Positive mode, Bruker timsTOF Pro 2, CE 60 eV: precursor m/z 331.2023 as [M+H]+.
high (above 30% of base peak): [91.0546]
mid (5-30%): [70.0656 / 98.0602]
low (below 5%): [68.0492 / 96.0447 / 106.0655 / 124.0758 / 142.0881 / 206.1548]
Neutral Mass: 330.1943
Precursor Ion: C19H27N2O3+
Fragments: 124.0758 C7H10NO+; 98.0602 C5H8NO+; 91.0546 C7H7+; 70.0656 C4H8N+
Diagnostic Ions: 91.0546 = benzyl/tropylium; 70.0656 = pyrrolinium (proline/pyrrolidine immonium)
Formula: C19H26N2O3
Rdbe: 8
Groups: amide; lactam; benzene ring; pyrrolidine
Smiles: CN1CC(C(=O)N2CCC(OCCCc3ccccc3)C2)CC1=O
Name: 1-methyl-4-[3-(3-phenylpropoxy)pyrrolidine-1-carbonyl]pyrrolidin-2-one
